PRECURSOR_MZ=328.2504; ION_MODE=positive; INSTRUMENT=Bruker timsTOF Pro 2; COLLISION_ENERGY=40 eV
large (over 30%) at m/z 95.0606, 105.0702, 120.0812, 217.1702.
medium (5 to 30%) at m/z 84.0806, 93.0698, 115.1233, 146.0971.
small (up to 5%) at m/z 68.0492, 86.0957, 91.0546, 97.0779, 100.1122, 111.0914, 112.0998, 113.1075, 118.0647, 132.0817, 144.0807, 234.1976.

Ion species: [M+H]+
Neutral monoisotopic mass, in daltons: 327.2423
Formula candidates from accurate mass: C19H29N5 (+2.5 ppm), C18H34ClN3 (-3.1 ppm), C13H31F2N5O2 (-4.5 ppm), C16H33N5S (-7.8 ppm); 6 CHNOPSFCl formulas within 10 ppm
Composition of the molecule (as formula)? C19H29N5
What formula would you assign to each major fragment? 217.1702 C14H21N2+; 146.0971 C10H12N+; 120.0812 C8H10N+; 115.1233 C6H15N2+; 105.0702 C8H9+; 95.0606 C5H7N2+; 93.0698 C7H9+; 84.0806 C5H10N+
Can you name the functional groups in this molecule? secondary amine; tertiary amine; benzene ring; piperazine; pyrazole
Structure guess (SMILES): Cc1n[nH]cc1CNCc1ccccc1CN1CCN(CC)CC1
